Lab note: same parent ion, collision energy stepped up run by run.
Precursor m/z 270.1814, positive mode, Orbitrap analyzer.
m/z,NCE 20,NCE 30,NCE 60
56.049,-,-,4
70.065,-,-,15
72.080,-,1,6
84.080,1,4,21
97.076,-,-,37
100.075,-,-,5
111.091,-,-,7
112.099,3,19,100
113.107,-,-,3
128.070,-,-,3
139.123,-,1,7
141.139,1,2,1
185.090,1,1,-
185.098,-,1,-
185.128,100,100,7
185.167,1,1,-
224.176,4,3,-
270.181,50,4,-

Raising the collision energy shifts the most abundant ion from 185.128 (C9H17N2O2+) to 112.099 (C6H12N2+).
Q: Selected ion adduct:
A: [M+H]+
Q: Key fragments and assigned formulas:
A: 185.128 C9H17N2O2+, 112.099 C6H12N2+, 97.076 C5H9N2+, 84.080 C5H10N+, 70.065 C4H8N+
Q: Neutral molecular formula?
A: C13H23N3O3
Q: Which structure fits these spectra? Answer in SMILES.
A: CC(C(=O)O)N1CCN(C(C)C(=O)NC2CC2)CC1
